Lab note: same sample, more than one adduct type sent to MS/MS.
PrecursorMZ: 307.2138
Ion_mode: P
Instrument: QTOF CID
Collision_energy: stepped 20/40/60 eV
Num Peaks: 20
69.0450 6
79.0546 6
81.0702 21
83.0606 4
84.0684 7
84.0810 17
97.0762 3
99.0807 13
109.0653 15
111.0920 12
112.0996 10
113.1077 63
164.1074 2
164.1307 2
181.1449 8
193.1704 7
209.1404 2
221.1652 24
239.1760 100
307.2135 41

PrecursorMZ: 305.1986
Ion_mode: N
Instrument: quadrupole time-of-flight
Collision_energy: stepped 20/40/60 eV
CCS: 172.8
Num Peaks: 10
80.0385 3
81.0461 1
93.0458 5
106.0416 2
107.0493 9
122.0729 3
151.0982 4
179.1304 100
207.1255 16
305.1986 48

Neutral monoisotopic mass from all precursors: 306.2065 from 307.2138 as [M+H]+; 306.2059 from 305.1986 as [M-H]-.
MolecularFormula: C16H26N4O2. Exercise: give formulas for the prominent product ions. from the [M+H]+ precursor, 239.1760 C13H23N2O2+; 221.1652 C13H21N2O+; 113.1077 C6H13N2+; 84.0810 C5H10N+; 81.0702 C6H9+. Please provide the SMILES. CCN1CCN(C(=O)C2(O)CCCCC2)CC1c1ncc[nH]1.
